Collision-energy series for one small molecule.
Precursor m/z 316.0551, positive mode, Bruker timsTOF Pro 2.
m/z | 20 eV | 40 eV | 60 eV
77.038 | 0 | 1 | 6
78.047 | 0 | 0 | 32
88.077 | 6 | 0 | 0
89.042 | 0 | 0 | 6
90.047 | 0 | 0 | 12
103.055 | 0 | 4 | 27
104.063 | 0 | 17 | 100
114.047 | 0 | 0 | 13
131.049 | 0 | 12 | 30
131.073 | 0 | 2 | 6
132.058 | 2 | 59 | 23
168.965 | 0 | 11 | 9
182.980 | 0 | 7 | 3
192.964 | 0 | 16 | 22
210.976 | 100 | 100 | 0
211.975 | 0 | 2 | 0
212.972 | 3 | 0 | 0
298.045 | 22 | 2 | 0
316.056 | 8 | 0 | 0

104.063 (C8H8+) becomes the base peak at high energy, while 210.976 (C9H8BrO+) holds that role at low energy.
adduct	[M+H]+
formula	C13H18BrNO3
smiles	c1(Br)ccc(CC)c(C(=O)NC(C)(CO)CO)c1
